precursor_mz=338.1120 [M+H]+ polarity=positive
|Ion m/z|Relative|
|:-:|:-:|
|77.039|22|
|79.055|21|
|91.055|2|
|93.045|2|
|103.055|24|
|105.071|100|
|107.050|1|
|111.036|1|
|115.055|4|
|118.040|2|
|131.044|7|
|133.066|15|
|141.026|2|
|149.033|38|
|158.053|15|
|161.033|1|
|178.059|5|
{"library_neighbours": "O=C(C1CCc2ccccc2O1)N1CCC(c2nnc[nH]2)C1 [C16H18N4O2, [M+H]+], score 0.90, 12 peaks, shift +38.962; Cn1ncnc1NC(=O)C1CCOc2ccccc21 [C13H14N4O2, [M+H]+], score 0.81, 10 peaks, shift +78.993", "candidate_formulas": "C19H16FN3S (-0.5 ppm), C16H14F3N3O2 (+2.7 ppm), C10H16F5N3O4 (-4.1 ppm), C11H15ClF3N7 (+5.2 ppm); 73 CHNOPSFCl formulas within 10 ppm", "formula": "C16H14F3N3O2", "fragments": "178.059 C6H7F3N3+; 149.033 C5H4F3N2+", "smiles": "FC(F)(F)c1cnc(CNC(=O)C2COc3ccccc3C2)nc1", "instrument": "Bruker timsTOF Pro 2", "collision_energy": "60 eV", "ccs": "171.1"}
